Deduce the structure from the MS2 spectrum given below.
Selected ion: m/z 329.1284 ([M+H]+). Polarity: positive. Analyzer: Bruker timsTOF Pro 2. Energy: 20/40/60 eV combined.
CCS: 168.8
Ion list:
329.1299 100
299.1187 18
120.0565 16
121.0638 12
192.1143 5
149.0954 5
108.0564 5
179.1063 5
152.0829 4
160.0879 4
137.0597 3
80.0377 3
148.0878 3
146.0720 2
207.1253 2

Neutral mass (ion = [M+H]+): 329.1284 - 1.0073 = 328.1211 Da.
Candidates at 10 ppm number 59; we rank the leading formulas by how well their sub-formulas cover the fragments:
C21H16N2O2 -0.2 ppm, 100%
C11H14F2N8O2 +1.1 ppm, 100%
C13H20N4O4S +1.8 ppm, 100%
C8H15F3N8O3 -2.4 ppm, 100%
C18H17FN2O3 -3.6 ppm, 100%
No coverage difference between C13H20N4O4S and C21H16N2O2 was observed; formula = C13H20N4O4S (+1.8 ppm, RDBE 6).
Peak-by-peak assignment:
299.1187 C12H19N4O3S+, loss of formaldehyde (CH2O)
192.1143 C10H14N3O+, loss of C3H7NO3S
160.0879 C9H10N3+, loss of C4H11NO4S
152.0829 C7H10N3O+, loss of C6H11NO3S
120.0565 C6H6N3+, loss of C7H15NO4S
108.0564 C5H6N3+, loss of C8H15NO4S
Explained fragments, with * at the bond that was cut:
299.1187 *C1CC(CNS(=O)(=O)C2COC2)N(c2ccncn2)C1
192.1143 *CC1CC(OC)CN1c1ccncn1
160.0879 *CC1CC(*)CN1c1ccncn1
152.0829 *C(CN(*)c1ccncn1)OC
Hence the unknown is COC1CC(CNS(=O)(=O)C2COC2)N(c2ccncn2)C1, corresponding to C13H20N4O4S.
